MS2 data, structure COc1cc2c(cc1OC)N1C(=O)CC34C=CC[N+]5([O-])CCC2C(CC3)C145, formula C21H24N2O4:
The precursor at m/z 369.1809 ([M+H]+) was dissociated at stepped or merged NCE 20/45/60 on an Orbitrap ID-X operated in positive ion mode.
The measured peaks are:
- Tall, 30-100%: 352.1780 [C21H24N2O3+] 369.1808 [C21H25N2O4+]
- Medium, 5-30%: 295.1446 [C18H19N2O2+] 309.1600 [C19H21N2O2+] 337.1547 [C20H21N2O3+] 351.1702 [C21H23N2O3+]
- Short, 0-5%: 131.0727 158.0961 [C11H12N+] 190.0861 [C11H12NO2+] 241.1096 [C15H15NO2+] 242.1174 [C15H16NO2+] 255.1247 [C16H17NO2+] 294.1485 [C19H20NO2+] 323.1389 [C19H19N2O3+] 324.1836 [C20H24N2O2+]
